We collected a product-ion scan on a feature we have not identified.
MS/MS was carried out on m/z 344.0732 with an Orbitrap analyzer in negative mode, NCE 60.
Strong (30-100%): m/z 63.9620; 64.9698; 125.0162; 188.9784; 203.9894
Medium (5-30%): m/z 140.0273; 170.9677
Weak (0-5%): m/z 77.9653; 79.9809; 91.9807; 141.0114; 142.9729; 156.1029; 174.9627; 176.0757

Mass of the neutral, [M-H]- basis: 344.0732 + 1.0073 = 345.0805 Da
5 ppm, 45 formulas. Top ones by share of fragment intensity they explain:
C15H20ClNO4S +0.9 ppm, 47%
C14H20NO5PS +1.4 ppm, 47%
C11H21FNO6PS -1.9 ppm, 47%
Fragments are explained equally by C15H20ClNO4S and C14H20NO5PS; identified formula C15H20ClNO4S (+0.9 ppm, RDBE 6).
My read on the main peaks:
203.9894 C7H7ClNO2S-, loss of C8H12O2
188.9784 C7H6ClO2S-, loss of C8H13NO2
170.9677 C7H4ClOS-, loss of C8H15NO3
125.0162 C7H6Cl-, loss of C8H13NO4S
79.9809 H2NO2S-, loss of C15H17ClO2
64.9698 HO2S-, loss of C15H18ClNO2
63.9620 O2S-, loss of C15H19ClNO2
Fragment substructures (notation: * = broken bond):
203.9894 *N(*)S(=O)(=O)c1cc(Cl)ccc1C
188.9784 *S(=O)(=O)c1cc(Cl)ccc1C
125.0162 *c1cc(Cl)ccc1C
Annotation: Cc1ccc(Cl)cc1S(=O)(=O)N1CCCC(CCC(=O)O)C1, C15H20ClNO4S
